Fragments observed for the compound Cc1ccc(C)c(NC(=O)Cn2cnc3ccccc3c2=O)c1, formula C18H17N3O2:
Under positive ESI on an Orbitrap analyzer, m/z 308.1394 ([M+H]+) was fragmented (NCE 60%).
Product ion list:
Dominant (>30%): [134.0959 [C9H12N+] 147.0548 [C8H7N2O+]]
Intermediate (5-30%): [91.0538 [C7H7+] 105.0694 [C8H9+] 107.0851 [C8H11+] 119.0725 [C8H9N+] 129.0443 [C8H5N2+] 130.0283 [C8H4NO+]]
Minor (<5%): [79.0538 104.0490 [C7H6N+] 117.0694 119.0850]
